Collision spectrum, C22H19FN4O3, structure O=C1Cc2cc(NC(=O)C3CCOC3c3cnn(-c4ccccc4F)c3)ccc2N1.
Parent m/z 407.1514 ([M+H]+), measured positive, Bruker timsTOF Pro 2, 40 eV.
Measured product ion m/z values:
407.153 457 "C22H20FN4O3+"
321.116 221 "C18H14FN4O+"
259.088 109 "C14H12FN2O2+"
257.073 339 "C14H10FN2O2+"
233.109 999 "C13H14FN2O+"
231.094 887 "C13H12FN2O+"
227.082 117
215.098 662 "C13H12FN2+"
213.083 113 "C13H10FN2+"
203.098 141 "C12H12FN2+"
200.075 116 "C12H9FN2+"
191.062 124 "C10H8FN2O+"
189.047 176 "C10H6FN2O+"
188.088 233
175.069 249 "C10H8FN2+"
175.051 247
149.072 148
147.056 961
122.041 201
94.066 167
Ion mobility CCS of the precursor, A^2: 206.6
